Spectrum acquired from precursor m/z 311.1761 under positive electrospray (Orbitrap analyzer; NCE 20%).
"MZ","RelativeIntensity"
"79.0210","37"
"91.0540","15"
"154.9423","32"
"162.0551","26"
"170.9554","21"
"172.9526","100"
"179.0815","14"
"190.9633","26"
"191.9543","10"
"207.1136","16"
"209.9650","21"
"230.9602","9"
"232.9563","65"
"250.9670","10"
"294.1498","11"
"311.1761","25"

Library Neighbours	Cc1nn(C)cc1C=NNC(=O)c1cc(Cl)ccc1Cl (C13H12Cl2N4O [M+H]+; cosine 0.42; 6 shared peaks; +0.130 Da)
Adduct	[M+H-H2O]+
Candidate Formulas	C11H26ClFN6O2 (+1.2 ppm), C19H24N2O3 (+2.1 ppm), C17H26F2N2S (+2.8 ppm), C9H22F2N8O3 (+3.3 ppm), C13H26F2N2O5 (-4.8 ppm); 19 CHNOPSFCl formulas within 5 ppm
Formula	C19H24N2O3
Fragments	294.1498 C19H20NO2+; 207.1136 C11H15N2O2+; 179.0815 C9H11N2O2+; 162.0551 C9H8NO2+; 91.0540 C7H7+
Groups	amide, phenol, alcohol, secondary amine, benzene ring
Smiles	CC(CCc1ccccc1)NCC(O)c1ccc(O)c(C(N)=O)c1
Name	labetalol
